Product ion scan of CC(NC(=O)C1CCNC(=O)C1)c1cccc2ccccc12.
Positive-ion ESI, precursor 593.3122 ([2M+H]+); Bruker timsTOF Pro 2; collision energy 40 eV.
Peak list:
126.056 / 8 <C6H8NO2+>
143.082 / 37 <C6H11N2O2+>
155.086 / 100 <C12H11+>
169.098 / 3 <C8H13N2O2+>
297.160 / 4 <C18H21N2O2+>
CCS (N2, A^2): 230.9
